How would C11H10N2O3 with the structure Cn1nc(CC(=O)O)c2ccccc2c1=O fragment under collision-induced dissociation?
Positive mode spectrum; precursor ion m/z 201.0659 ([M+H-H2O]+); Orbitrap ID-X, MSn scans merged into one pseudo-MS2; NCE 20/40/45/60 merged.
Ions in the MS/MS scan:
**+++ [above 30% of base peak]** 158.0473,186.0422,201.0656
**++ [5-30%]** 76.0307,103.0415,129.0445,130.0524
